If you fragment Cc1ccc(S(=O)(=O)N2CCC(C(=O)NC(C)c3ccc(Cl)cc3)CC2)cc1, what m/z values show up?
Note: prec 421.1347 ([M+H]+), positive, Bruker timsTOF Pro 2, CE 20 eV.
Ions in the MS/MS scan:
- ABUNDANT: 283.112; 266.085 [C13H16NO3S+]; 139.031 [C8H8Cl+]
- LESS ABUNDANT: 421.136 [C21H26ClN2O3S+]; 238.090 [C12H16NO2S+]
- LOW ABUNDANCE: 184.043 [C8H10NO2S+]; 103.054 [C8H7+]
Ion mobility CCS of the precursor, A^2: 194.6
